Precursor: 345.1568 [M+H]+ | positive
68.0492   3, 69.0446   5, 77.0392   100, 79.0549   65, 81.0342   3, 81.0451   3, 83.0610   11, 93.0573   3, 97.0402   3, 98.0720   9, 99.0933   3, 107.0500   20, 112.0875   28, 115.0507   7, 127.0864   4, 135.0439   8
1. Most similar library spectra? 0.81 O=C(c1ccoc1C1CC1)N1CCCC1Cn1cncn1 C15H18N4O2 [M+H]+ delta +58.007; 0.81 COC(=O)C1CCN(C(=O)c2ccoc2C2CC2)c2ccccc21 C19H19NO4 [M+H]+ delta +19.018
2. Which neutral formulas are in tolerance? C14H21FN4O5 (-0.2 ppm), C17H20N4O4 (+3.1 ppm), C14H24ClF3N2O2 (+4.9 ppm), C17H23ClF2N2O (+8.2 ppm); 61 CHNOPSFCl formulas within 10 ppm
3. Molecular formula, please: C17H20N4O4
4. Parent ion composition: C17H21N4O4+
5. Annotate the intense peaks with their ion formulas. 115.0507 C4H7N2O2+, 112.0875 C5H10N3+, 107.0500 C7H7O+, 98.0720 C4H8N3+, 83.0610 C4H7N2+, 79.0549 C6H7+, 77.0392 C6H5+, 69.0446 C3H5N2+
6. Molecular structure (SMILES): CCN1CCN(CCc2noc(C3CC3c3ccco3)n2)C(=O)C1=O
7. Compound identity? 1-ethyl-4-(2-{5-[2-(furan-2-yl)cyclopropyl]-1,2,4-oxadiazol-3-yl}ethyl)piperazine-2,3-dione
8. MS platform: Bruker timsTOF Pro 2
9. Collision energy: 60 eV
10. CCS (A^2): 181.6
